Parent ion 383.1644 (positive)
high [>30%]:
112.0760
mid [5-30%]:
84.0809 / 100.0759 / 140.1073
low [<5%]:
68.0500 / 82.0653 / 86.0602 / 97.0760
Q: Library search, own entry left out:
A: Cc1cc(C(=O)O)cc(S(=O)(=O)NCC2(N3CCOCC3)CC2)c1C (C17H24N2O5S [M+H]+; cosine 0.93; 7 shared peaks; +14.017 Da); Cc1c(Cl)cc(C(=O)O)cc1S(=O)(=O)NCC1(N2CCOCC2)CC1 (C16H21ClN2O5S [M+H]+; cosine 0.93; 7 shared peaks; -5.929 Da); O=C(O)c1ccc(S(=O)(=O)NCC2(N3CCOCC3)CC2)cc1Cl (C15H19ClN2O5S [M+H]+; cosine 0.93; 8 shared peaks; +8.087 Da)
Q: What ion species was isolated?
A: [M+H]+
Q: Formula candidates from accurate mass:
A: C19H22N6OS (-1.2 ppm), C18H26N2O5S (+2.3 ppm), C18H27ClN4OS (-6.0 ppm), C23H26O3S (-8.2 ppm); 101 CHNOPSFCl formulas within 10 ppm
Q: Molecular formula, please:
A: C18H26N2O5S
Q: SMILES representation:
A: CC(C)c1ccc(C(=O)O)cc1S(=O)(=O)NCC1(N2CCOCC2)CC1
Q: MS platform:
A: Bruker timsTOF Pro 2
Q: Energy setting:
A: 60 eV
Q: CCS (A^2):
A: 187.9
